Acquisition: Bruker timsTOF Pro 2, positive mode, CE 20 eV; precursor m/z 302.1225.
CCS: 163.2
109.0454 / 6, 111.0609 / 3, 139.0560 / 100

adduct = [M+H]+
neutral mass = 301.1148
candidate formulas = C14H20FNO3S (+1.4 ppm), C15H13F2N5 (+4.4 ppm), C9H23N3O4S2 (+7.4 ppm), C13H23Cl2F2N (-7.8 ppm); 34 CHNOPSFCl formulas within 10 ppm
formula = C14H20FNO3S
fragments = 139.0560 C8H8FO+; 109.0454 C7H6F+
smiles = CCCNC(=O)C(C)S(=O)Cc1cc(F)ccc1OC
